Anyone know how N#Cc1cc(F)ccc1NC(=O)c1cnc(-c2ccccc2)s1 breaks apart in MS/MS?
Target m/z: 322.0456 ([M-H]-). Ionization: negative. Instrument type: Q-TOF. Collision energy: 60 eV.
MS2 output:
89.9971:25 98.0039:8 112.0068:10 113.0146:100 113.9967:12 114.0002:19 118.0106:21 133.0199:28 141.0070:13 161.0094:9 161.0166:40 161.0206:8
CCS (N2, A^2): 174.2
